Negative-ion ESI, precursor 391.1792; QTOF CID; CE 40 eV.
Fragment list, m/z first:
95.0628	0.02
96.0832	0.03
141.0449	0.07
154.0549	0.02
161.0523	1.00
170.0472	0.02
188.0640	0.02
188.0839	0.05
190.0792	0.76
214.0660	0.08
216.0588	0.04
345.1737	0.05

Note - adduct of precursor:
[M+HCOO]-
Best-fit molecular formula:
C18H23FN4O2
Q: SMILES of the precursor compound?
O=C(NCc1ccc(-n2ccnc2)c(F)c1)NC1CCC(CO)CC1
